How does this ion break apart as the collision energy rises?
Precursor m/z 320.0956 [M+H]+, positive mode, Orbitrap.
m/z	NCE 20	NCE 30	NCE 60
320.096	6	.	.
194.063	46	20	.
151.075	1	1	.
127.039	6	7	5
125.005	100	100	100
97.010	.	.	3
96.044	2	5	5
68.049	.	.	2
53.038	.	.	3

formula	C16H17NO4S
smiles	Cc1cc(OC2CCN(C(=O)c3ccc(C)s3)C2)cc(=O)o1
